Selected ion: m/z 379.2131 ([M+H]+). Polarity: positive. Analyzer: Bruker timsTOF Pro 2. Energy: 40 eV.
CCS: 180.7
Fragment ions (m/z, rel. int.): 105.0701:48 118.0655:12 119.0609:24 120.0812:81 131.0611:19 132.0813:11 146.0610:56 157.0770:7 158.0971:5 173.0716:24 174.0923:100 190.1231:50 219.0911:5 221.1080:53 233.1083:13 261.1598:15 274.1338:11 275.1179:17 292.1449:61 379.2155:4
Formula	C22H26N4O2
Groups	amide; tertiary amine; benzene ring; morpholine; imidazole
Smiles	O=C(CCn1cnc2ccccc21)NCc1ccccc1CN1CCOCC1
